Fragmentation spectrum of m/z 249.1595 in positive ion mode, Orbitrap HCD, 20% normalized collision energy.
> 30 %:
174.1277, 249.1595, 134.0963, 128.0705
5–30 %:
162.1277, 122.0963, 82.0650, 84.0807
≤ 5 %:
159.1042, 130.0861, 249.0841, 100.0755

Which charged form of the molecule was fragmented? [M+H]+
Provide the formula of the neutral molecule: C14H20N2O2
Give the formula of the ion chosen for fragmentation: C14H21N2O2+
How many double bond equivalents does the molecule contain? 6
Structure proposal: CCC1CN(C)c2ccccc2CN1CC(=O)O
